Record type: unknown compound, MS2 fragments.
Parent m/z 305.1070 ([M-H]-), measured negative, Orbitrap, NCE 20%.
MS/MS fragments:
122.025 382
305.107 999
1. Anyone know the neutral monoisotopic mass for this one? 306.1135
2. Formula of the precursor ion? C16H18ClN2O2-
3. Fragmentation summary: 122.025 C6H4NO2-
4. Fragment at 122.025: C6H4NO2-
5. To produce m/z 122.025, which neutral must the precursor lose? C10H14ClN
6. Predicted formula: C16H19ClN2O2
7. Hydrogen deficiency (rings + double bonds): 8
8. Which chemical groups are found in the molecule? imide, tertiary amine, benzene ring, aryl chloride
9. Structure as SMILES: O=C1CC(N2CCCCCC2)C(=O)N1c1ccc(Cl)cc1
